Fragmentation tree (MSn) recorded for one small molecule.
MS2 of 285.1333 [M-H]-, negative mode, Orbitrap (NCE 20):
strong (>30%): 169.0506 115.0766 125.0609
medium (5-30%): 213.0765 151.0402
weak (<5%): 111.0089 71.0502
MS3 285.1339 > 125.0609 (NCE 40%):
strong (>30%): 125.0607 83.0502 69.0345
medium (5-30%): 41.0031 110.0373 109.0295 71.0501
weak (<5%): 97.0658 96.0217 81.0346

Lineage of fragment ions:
C14H21O6- -(C7H12O4)-> C7H9O2-
What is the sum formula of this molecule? C14H22O6
Class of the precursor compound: Fatty Acyls / Fatty alcohols
Enter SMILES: CCC(C)(C(=O)CC1C(=O)OC(C)(O)C1C)C(=O)OC
So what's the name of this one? methyl 2-ethyl-4-[(3R,4R,5S)-5-hydroxy-4,5-dimethyl-2-oxooxolan-3-yl]-2-methyl-3-oxobutanoate
